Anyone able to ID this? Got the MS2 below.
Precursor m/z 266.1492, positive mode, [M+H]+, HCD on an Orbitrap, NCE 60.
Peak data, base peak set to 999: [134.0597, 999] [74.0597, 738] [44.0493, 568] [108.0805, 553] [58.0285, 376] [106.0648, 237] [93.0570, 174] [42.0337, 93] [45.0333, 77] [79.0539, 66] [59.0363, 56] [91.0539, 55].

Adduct [M+H]+ -> M = 266.1492 - 1.0073 = 265.1419 Da
5 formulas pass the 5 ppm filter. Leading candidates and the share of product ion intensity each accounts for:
C8H20ClN7O +0.5 ppm, 48%
C7H20N7O2P +1.2 ppm, 93%
C13H19N3O3 -2.7 ppm, 100%
Given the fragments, C13H19N3O3 is the most plausible formula (-2.7 ppm; RDBE 6).
Assign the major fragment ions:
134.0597 C8H8NO+, loss of C5H12N2O2
108.0805 C7H10N+, loss of C6H10N2O3
106.0648 C7H8N+, loss of C6H12N2O3
74.0597 C3H8NO+, loss of C10H12N2O2
59.0363 C2H5NO+, loss of C11H15N2O2
58.0285 C2H4NO+, loss of C11H16N2O2
45.0333 C2H5O+, loss of C11H15N3O2
44.0493 C2H6N+, loss of C11H14N2O3
42.0337 C2H4N+, loss of C11H16N2O3
Fragment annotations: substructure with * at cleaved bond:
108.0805 *Nc1ccc(*)cc1C
106.0648 *Nc1ccc(*)cc1C
74.0597 *C(N)COC
59.0363 *C(=O)NC
Annotation: CNC(=O)c1ccc(NC(=O)C(N)COC)c(C)c1, C13H19N3O3
Isomers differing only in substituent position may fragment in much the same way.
